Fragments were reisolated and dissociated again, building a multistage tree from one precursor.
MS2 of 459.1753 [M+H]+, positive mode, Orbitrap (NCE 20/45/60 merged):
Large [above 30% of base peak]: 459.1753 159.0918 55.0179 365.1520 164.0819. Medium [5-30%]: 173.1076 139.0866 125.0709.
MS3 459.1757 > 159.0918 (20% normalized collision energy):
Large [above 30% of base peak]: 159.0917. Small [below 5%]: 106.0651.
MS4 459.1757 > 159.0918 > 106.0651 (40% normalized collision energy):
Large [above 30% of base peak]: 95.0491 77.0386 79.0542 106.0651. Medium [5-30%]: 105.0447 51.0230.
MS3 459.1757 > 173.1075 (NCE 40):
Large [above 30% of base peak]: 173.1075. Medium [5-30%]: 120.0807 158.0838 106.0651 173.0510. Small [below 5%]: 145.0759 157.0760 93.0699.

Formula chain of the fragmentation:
C22H22F3N6O2+ -(C12H11F3N4O2)-> C10H11N2+ -(C3H3N)-> C7H8N+
formula	C22H21F3N6O2
class	Anilides
smiles	C=CC(=O)Nc1cc(C)ccc1Nc1nc(Nc2cc(OC)ncc2C)ncc1C(F)(F)F
